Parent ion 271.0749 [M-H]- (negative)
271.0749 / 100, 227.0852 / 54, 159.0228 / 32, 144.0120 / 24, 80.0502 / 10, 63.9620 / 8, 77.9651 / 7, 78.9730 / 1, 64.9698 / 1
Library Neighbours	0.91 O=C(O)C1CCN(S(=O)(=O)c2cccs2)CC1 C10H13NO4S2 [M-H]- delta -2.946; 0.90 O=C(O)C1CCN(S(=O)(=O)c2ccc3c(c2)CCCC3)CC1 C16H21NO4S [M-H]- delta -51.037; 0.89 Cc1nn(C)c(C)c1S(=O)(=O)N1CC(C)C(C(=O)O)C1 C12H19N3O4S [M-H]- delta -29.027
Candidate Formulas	C12H17FN2S2 (+1.7 ppm), C13H17ClO4 (+2.4 ppm), C9H18F2N2OS2 (-2.5 ppm), C11H16N2O4S (-3.3 ppm), C15H8N6 (+4.2 ppm); 19 CHNOPSFCl formulas within 5 ppm
Formula	C11H16N2O4S
Precursor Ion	C11H15N2O4S-
Neutral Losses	CO2 (carbon dioxide) to 227.0852
Smiles	Cn1ccc(S(=O)(=O)N2CCC(C(=O)O)CC2)c1
Instrument	Orbitrap ID-X
Collision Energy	stepped or merged NCE 20/30/60
